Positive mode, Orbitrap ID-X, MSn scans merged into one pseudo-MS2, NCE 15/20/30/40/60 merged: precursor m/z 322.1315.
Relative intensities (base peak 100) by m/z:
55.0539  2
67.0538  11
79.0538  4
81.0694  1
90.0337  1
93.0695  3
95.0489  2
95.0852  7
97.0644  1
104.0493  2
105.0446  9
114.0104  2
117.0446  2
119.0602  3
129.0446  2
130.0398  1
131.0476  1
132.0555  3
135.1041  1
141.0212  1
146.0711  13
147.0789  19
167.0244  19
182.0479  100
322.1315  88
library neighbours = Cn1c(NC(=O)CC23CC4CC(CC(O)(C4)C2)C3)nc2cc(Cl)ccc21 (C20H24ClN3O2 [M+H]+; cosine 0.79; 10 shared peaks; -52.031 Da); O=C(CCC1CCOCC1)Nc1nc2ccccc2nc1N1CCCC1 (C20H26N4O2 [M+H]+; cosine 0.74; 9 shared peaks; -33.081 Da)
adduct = [M+H]+
neutral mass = 321.1244
formula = C16H20ClN3O2
fragments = 182.0479 C8H9ClN3+; 167.0244 C10H3N2O+; 147.0789 C8H9N3+
rdbe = 8
groups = amide; benzene ring; imidazole; aryl chloride
smiles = Cn1c(NC(=O)CCC2CCOCC2)nc2c(Cl)cccc21
